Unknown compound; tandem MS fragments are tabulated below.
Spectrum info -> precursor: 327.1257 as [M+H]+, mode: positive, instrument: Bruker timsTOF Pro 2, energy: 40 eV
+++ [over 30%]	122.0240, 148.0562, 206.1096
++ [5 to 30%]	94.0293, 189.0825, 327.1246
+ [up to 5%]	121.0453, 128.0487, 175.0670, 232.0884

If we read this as [M+H]+, the neutral should be 327.1257 - 1.0073 = 326.1184 Da.
formula_candidates=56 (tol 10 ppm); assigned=C17H15FN4O2; error=+1.6 ppm; rdbe=12
The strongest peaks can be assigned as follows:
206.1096 C11H13FN3+, loss of C6H3NO2
189.0825 C11H10FN2+, loss of C6H6N2O2
122.0240 C6H4NO2+, loss of C11H12FN3
Everything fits c1(O)ccc(C(=O)NCc2cc(F)ccc2-n2ccnc2C)cn1, a C17H15FN4O2 molecule.
